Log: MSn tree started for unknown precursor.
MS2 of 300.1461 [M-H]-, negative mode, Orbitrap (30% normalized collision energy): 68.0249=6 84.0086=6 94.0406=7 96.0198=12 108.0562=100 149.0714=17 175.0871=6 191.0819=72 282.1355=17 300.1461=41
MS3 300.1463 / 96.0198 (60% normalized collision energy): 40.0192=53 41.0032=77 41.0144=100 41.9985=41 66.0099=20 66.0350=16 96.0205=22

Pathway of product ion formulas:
C15H18N5O2-, minus C12H16N2O gives C3H2N3O-
Composition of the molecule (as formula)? C15H19N5O2. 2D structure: CCc1cnccc1C(=O)NCC1CCC(c2ncn[nH]2)O1.
